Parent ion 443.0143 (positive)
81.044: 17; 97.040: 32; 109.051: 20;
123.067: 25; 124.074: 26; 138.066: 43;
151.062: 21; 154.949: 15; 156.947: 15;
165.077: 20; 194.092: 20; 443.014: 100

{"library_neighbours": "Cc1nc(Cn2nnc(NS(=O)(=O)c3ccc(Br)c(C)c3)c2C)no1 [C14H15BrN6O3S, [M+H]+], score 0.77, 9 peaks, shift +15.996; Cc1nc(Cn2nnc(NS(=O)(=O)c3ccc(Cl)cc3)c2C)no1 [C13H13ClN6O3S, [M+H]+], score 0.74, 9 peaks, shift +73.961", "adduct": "[M+H]+", "formula": "C14H15BrN6O4S", "fragments": "154.949 C6H4Br+, 109.051 C4H5N4+, 97.040 C4H5N2O+, 81.044 C4H5N2+", "smiles": "COc1ccc(Br)cc1S(=O)(=O)Nc1nnn(Cc2noc(C)n2)c1C", "instrument": "Bruker timsTOF Pro 2", "collision_energy": "stepped 20/40/60 eV", "ccs": "191.0"}
